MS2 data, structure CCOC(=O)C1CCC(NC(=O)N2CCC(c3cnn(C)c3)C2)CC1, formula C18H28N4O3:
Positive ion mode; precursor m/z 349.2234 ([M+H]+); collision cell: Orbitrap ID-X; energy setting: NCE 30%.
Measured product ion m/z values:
349.223  66
303.182  35
275.187  121
236.082  45
206.104  60
204.075  34
195.124  163
178.097  999
155.107  58
152.118  985
135.092  652
123.091  440
109.065  42
95.060  24
81.070  172
